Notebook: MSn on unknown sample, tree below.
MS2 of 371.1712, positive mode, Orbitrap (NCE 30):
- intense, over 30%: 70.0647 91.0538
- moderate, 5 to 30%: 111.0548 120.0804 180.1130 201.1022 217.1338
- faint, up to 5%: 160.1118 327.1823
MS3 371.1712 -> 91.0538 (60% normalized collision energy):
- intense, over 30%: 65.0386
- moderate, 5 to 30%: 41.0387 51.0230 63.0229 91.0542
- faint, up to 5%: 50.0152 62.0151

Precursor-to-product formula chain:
C19H23N4O4+ -(C12H16N4O4)-> C7H7+
1. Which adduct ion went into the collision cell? [M+H]+
2. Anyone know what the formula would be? C19H22N4O4
3. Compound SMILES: C(=O)(NCC(=O)N1CCC(Oc2ccnc(C)n2)C1)OCc1ccccc1
